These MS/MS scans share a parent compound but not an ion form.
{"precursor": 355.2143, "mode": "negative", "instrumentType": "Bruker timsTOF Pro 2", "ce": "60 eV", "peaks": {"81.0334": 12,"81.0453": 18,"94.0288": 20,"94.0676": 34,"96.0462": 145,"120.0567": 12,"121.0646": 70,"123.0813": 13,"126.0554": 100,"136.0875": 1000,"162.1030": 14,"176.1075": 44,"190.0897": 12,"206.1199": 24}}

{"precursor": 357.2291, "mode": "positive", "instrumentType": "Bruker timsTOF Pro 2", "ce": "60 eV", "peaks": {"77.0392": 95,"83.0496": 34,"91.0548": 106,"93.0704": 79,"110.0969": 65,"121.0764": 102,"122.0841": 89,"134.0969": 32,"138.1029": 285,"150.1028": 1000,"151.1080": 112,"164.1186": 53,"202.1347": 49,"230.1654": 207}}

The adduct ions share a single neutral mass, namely 356.2216 from 355.2143 as [M-H]-, 356.2218 from 357.2291 as [M+H]+.
Q: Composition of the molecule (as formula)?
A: C20H28N4O2
Q: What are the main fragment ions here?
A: from the [M-H]- precursor, 176.1075 C11H14NO-, 136.0875 C7H10N3-, 126.0554 C6H8NO2-, 121.0646 C8H9O-, 96.0462 C5H6NO-
Q: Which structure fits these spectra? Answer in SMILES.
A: CCc1nc(C)cc(N2CCC3(NC(=O)C4C5COCC54)CCCC23)n1
